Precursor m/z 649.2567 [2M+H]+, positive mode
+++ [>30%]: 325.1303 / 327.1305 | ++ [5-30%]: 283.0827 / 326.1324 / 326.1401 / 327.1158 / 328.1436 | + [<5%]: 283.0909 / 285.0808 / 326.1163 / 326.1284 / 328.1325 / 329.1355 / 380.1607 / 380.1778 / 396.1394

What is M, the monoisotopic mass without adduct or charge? 324.1241
MolecularFormula: C16H21ClN2O3
Which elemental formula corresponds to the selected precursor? C32H43Cl2N4O6+
Instrument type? Bruker timsTOF Pro 2
Energy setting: 20 eV
CCS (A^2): 252.8
